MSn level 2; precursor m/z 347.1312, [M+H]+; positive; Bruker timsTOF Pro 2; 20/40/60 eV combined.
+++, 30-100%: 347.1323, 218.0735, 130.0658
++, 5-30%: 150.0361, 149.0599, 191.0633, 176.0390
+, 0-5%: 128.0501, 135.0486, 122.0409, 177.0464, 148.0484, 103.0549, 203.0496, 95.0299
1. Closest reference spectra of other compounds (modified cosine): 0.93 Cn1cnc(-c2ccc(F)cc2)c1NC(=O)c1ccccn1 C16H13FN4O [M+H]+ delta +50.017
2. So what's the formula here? C20H15FN4O
3. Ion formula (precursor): C20H16FN4O+
4. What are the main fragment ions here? 218.0735 C11H9FN3O+
5. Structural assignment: Cn1cnc(-c2ccc(F)cc2)c1NC(=O)c1nccc2ccccc12
